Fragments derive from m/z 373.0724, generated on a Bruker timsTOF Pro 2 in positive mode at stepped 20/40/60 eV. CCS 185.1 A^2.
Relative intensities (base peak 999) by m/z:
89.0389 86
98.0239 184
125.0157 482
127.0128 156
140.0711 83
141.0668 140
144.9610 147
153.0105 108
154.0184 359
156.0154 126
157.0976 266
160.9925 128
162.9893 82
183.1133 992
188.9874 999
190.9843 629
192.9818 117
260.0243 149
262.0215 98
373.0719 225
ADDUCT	[M+H]+
FORMULA	C16H18Cl2N2O4
SMILES	CC(Oc1ccc(Cl)cc1Cl)C(=O)NC1CC(=O)N(C(C)C)C1=O
NAME	2-(2,4-dichlorophenoxy)-N-[2,5-dioxo-1-(propan-2-yl)pyrrolidin-3-yl]propanamide
